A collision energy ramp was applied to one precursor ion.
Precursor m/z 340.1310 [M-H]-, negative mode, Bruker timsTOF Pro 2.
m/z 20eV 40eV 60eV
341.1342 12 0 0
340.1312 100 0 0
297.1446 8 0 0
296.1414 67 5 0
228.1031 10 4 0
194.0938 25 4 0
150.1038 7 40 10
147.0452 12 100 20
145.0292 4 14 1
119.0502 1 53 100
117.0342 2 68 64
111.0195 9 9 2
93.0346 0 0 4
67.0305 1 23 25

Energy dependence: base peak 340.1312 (C18H18N3O4-) at low CE -> 119.0502 (C8H7O-) at high CE.
1. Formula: C18H19N3O4
2. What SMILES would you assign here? O=C(O)c1cnn(C2CCN(C(=O)C3COc4ccccc43)CC2)c1
3. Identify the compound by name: 1-[1-(2,3-dihydro-1-benzofuran-3-carbonyl)piperidin-4-yl]-1H-pyrazole-4-carboxylic acid
